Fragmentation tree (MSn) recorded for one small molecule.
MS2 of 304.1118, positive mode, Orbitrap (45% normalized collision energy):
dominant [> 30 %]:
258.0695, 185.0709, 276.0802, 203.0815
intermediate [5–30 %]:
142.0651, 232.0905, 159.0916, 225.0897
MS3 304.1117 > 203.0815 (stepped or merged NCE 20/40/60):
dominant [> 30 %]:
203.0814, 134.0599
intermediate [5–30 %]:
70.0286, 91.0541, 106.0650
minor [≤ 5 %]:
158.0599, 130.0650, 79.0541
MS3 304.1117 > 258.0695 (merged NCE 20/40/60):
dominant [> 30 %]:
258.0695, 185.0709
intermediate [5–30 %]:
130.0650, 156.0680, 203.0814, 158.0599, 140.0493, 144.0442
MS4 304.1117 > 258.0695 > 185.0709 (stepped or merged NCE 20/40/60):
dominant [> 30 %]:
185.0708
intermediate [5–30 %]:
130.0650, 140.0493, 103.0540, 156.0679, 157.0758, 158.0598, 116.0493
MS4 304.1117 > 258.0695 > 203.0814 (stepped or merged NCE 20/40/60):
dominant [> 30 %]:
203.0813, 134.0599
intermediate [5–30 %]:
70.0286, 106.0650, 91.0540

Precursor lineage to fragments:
C15H18N3O2S+ -(C2H6O)-> C13H12N3OS+
How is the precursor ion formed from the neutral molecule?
[M+H]+
Top-ranked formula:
C15H17N3O2S
Give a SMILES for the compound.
CCOC(=O)c1cnc(SC)nc1Nc1ccccc1C
